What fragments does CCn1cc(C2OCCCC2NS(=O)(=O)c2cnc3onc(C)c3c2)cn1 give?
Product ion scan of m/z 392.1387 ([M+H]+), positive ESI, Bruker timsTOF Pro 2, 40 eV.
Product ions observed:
| m/e | Relative intensity |
| :-: | :-: |
| 70.0657 | 172 |
| 80.0500 | 59 |
| 81.0335 | 78 |
| 83.0493 | 41 |
| 97.0767 | 231 |
| 98.0608 | 1000 |
| 109.0770 | 155 |
| 123.0920 | 40 |
| 133.0404 | 81 |
| 150.1034 | 81 |
| 151.0880 | 46 |
| 151.1114 | 160 |
| 179.1187 | 259 |
| 195.1375 | 61 |
| 197.0023 | 49 |
| 214.0284 | 66 |
Ion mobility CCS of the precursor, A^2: 193.1
